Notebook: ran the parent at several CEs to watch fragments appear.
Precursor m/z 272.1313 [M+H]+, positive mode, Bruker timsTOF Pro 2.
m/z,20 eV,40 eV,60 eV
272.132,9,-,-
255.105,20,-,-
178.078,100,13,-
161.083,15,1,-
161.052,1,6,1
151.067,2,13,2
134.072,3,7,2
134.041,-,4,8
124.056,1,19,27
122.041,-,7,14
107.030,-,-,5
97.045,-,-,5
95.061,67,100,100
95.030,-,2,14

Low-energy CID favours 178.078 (C9H9FN3+), whereas high-energy CID favours 95.061 (C5H7N2+).
{"formula": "C14H14FN5", "smiles": "Cc1cc(CNc2cnn(-c3ccccc3F)c2)[nH]n1", "name": "1-(2-fluorophenyl)-N-[(3-methyl-1H-pyrazol-5-yl)methyl]-1H-pyrazol-4-amine"}
